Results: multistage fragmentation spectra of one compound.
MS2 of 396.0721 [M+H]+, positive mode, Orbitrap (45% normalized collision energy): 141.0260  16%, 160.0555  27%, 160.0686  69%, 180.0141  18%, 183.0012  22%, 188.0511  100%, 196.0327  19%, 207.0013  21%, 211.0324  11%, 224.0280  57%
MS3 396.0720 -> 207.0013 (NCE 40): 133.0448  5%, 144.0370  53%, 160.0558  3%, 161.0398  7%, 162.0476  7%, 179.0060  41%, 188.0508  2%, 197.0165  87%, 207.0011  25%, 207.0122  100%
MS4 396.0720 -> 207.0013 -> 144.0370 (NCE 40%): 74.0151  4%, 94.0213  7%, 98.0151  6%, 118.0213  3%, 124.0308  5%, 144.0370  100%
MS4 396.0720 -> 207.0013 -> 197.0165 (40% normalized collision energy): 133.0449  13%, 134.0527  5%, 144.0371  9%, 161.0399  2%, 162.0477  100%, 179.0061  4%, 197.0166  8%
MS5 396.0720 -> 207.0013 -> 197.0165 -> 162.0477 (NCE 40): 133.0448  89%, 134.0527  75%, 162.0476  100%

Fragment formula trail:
C18H14ClF3N3O2+ -(C7H9F2N3O)-> C11H5ClFO+ -(CClO)-> C10H5F+
formula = C18H13ClF3N3O2
class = Pyrimidines and pyrimidine derivatives
smiles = COC(=O)C1=C(C)NC(c2ncc(F)cc2F)=NC1c1ccc(F)cc1Cl
name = Bay 41-4109 racemate
